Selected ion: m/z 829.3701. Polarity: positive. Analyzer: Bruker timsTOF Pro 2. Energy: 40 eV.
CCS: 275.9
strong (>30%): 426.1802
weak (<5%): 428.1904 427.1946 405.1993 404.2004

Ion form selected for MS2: [2M+Na]+. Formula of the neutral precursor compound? C21H26FN3O4. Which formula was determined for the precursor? C42H52F2N6NaO8+. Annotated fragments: 426.1802 C21H26FN3NaO4+.
